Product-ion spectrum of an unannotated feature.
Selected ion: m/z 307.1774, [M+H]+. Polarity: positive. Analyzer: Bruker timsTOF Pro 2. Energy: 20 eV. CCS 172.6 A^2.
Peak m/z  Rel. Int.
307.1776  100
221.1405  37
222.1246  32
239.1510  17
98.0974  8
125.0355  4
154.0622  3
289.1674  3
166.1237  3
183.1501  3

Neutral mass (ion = [M+H]+): 307.1774 - 1.0073 = 306.1701 Da.
Neutral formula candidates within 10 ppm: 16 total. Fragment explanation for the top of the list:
C15H22N4O3 +3.0 ppm, 100%
C10H23ClN8O +5.8 ppm, 100%
C9H23N8O2P +6.4 ppm, 100%
C14H26O7 +7.4 ppm, 52%
C10H20F2N8O -8.8 ppm, 61%
Coverage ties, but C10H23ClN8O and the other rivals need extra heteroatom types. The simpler C15H22N4O3 is right (+3.0 ppm; RDBE 7).
Given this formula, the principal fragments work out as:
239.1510 C11H19N4O2+, loss of C4H4O
222.1246 C11H16N3O2+, loss of C4H7NO
221.1405 C11H17N4O+, loss of C4H6O2
154.0622 C6H8N3O2+, loss of C9H15NO
125.0355 C5H5N2O2+, loss of C10H18N2O
98.0974 C6H12N+, loss of C9H11N3O3
Structural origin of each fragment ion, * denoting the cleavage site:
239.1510 *NC1CCCCN(C(=O)c2cc(OC)[nH]n2)C1
222.1246 *C1CCCCN(C(=O)c2cc(OC)[nH]n2)C1
125.0355 *C(=O)c1cc(OC)[nH]n1
98.0974 *C1CCCCN(*)C1
Record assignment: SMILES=COc1cc(C(=O)N2CCCCC(NC(=O)C3CC3)C2)n[nH]1; formula=C15H22N4O3
